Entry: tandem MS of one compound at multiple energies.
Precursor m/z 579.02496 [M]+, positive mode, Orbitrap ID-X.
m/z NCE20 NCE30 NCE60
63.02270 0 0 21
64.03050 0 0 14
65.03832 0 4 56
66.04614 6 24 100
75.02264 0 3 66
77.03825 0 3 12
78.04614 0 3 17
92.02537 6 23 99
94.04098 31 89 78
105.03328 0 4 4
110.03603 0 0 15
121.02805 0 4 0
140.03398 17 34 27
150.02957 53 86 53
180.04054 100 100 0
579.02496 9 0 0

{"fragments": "140.03398 C6H6NO3+, 78.04614 C6H6+, 77.03825 C6H5+, 75.02264 C6H3+", "formula": "C20H15N6O11S2+", "smiles": "OS(=O)(=O)c1cc(S(=O)(=O)O)ccc1-c1nn(-c2ccc([N+](=O)[O-])cc2)[n+](-c2ccc([N+](=O)[O-])cc2OC)n1", "name": "WST-8"}
